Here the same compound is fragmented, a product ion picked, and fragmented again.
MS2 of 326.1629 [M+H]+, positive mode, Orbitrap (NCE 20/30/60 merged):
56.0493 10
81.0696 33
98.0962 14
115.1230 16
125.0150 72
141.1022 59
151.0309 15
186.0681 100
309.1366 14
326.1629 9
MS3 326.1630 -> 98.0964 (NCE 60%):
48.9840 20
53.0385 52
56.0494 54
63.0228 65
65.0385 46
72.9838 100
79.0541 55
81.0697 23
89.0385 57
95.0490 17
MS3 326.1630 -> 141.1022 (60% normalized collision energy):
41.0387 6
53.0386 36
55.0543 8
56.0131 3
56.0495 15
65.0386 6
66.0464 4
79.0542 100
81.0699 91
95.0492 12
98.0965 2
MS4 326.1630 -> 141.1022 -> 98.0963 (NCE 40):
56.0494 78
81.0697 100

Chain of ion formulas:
C16H25ClN3O2+ -(C10H13ClN2O2)-> C6H12N+
C16H25ClN3O2+ -(C9H12ClNO)-> C7H13N2O+ -(CHNO)-> C6H12N+
So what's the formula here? C16H24ClN3O2
In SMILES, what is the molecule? NC1CCCC1CNC(=O)NCC(CO)c1ccc(Cl)cc1
